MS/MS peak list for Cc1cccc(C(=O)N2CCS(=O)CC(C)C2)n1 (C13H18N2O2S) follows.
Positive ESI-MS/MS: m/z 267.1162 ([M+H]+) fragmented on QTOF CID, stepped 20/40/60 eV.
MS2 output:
92.0503 [68] "C6H6N+"
110.0607 [2] "C6H8NO+"
119.0613 [2] "C7H7N2+"
120.0451 [15] "C7H6NO+"
130.0691 [6] "C6H12NS+"
134.0608 [2] "C8H8NO+"
163.0875 [3] "C9H11N2O+"
191.1185 [3] "C11H15N2O+"
223.0906 [3] "C11H15N2OS+"
249.1065 [100] "C13H17N2OS+"
267.1164 [21] "C13H19N2O2S+"
Ion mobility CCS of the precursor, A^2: 154.6
